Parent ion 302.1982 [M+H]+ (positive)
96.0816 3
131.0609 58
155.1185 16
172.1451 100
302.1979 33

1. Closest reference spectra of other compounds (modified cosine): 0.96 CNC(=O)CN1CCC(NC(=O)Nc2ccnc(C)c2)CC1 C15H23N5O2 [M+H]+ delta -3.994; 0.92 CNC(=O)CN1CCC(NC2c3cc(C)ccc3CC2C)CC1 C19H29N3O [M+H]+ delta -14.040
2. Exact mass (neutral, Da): 301.1903
3. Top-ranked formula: C16H23N5O
4. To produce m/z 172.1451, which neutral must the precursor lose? C8H6N2
5. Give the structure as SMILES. CNC(=O)CN1CCC(NCc2ccc3[nH]cnc3c2)CC1
6. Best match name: 2-(4-{[(1H-1,3-benzodiazol-5-yl)methyl]amino}piperidin-1-yl)-N-methylacetamide
7. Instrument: Bruker timsTOF Pro 2
8. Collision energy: 20 eV
9. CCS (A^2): 174.6
